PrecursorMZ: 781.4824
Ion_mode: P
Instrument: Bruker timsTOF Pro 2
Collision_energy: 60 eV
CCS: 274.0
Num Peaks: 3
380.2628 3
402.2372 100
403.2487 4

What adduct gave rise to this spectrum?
[2M+Na]+
What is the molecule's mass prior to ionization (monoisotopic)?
379.2471
What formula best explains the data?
C20H33N3O4
Formula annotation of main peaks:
402.2372 C20H33N3NaO4+
